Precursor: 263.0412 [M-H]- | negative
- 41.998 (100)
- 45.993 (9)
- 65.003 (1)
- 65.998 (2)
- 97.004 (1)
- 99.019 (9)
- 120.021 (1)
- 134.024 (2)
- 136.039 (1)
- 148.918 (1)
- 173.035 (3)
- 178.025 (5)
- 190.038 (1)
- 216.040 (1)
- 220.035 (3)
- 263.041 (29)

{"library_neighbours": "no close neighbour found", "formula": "C10H8N4O5", "diagnostic_ions": "41.998 = cyanate", "groups": "imide, nitro, urea, furan", "smiles": "O=C1CN(N=CC=Cc2ccc([N+](=O)[O-])o2)C(=O)N1", "name": "Furagin", "instrument": "Orbitrap ID-X", "collision_energy": "NCE 20%"}
